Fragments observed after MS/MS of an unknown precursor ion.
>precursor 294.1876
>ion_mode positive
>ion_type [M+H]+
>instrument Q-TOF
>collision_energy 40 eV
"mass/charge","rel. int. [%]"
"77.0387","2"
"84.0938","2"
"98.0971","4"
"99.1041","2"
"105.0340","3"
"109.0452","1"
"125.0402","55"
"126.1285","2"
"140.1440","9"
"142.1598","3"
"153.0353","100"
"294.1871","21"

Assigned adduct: [M+H]+. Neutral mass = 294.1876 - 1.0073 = 293.1803 Da.
How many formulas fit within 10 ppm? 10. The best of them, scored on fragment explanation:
C10H24FN7S +1.8 ppm, 68%
C17H24FNO2 +4.1 ppm, 100%
C12H25ClFN5 +7.1 ppm, 68%
C20H23NO +8.0 ppm, 99%
C10H21F2N7O +9.4 ppm, 67%
Product-ion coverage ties C17H24FNO2 with C20H23NO; formula assigned as C17H24FNO2 (+4.1 ppm, RDBE 6).
Fragment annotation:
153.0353 C8H6FO2+, loss of C9H19N
142.1598 C9H20N+, loss of C8H5FO2
140.1440 C9H18N+, loss of C8H7FO2
125.0402 C7H6FO+, loss of C10H19NO
98.0971 C6H12N+, loss of C11H13FO2
Spectrum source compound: CC(C)C1(C)CCN(Cc2ccc(C(=O)O)c(F)c2)CC1, C17H24FNO2.
